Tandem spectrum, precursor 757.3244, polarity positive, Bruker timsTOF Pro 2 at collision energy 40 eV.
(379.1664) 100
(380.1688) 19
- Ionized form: [2M+H]+
- Monoisotopic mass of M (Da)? 378.1580
- Molecular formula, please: C22H22N2O4
- Give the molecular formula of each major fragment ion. 379.1664 C22H23N2O4+
- Compute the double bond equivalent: 13
